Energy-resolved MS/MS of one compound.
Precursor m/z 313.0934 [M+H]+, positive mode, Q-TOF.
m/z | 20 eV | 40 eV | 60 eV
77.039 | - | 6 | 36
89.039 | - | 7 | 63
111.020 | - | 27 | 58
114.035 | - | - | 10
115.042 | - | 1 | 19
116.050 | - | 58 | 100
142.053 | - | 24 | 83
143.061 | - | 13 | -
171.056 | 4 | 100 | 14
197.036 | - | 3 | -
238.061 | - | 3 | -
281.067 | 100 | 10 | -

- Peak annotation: 281.067 C14H9N4O3+, 171.056 C10H7N2O+, 143.061 C9H7N2+, 142.053 C9H6N2+, 111.020 C4H3N2O2+, 77.039 C6H5+
- Identify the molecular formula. C15H12N4O4
- SMILES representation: COC(=O)c1cc(C(=O)Nc2ccon2)n(-c2ccccc2)n1
